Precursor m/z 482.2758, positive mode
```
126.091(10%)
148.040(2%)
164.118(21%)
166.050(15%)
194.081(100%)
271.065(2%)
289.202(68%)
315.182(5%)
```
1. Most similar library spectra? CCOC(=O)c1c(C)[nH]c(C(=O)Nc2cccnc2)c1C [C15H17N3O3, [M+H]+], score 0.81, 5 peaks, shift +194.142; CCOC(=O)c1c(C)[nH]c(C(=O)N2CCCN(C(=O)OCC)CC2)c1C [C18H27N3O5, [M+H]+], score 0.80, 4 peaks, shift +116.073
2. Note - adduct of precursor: [M+H]+
3. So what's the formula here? C26H35N5O4
4. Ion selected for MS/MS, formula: C26H36N5O4+
5. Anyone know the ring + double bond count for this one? 12
6. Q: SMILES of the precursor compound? CCOC(=O)c1[nH]c(C)c(C(=O)N2CCC(CC(=O)N3CCN(c4ccccn4)CC3)CC2)c1C
7. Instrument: Orbitrap ID-X
8. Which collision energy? NCE 30%
